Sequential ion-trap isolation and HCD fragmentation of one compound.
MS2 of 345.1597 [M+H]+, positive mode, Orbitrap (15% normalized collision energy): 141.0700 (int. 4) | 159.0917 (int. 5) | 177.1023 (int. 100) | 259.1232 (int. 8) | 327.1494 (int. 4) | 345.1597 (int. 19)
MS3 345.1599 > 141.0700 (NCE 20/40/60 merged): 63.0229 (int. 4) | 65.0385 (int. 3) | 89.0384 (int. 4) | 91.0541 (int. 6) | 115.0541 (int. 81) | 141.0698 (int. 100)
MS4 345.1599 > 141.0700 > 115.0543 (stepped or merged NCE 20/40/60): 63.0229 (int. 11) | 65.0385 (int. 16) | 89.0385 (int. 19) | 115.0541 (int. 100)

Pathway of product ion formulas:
C22H21N2O2+ -(C11H12N2O2)-> C11H9+ -(C2H2)-> C9H7+
FORMULA: C22H20N2O2
SMILES: CC1CN(C(=O)Cc2cccc3ccccc23)c2ccccc2NC1=O
